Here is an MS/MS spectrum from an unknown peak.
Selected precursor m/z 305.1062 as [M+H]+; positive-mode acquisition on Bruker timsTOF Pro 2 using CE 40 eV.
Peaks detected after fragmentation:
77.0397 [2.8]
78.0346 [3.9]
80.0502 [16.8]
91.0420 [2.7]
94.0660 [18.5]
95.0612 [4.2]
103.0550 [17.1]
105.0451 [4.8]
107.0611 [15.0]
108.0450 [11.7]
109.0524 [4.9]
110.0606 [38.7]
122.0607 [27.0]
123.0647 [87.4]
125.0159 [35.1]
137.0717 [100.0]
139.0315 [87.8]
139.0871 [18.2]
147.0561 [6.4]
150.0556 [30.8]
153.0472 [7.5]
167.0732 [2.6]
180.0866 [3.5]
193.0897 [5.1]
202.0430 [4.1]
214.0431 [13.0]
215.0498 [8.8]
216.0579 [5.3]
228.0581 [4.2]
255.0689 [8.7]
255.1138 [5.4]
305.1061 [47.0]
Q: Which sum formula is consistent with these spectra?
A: C16H17ClN2O2
Q: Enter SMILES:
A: COc1cc(CNC(=O)CCc2ccccc2Cl)ccn1
Q: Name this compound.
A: 3-(2-chlorophenyl)-N-[(2-methoxypyridin-4-yl)methyl]propanamide
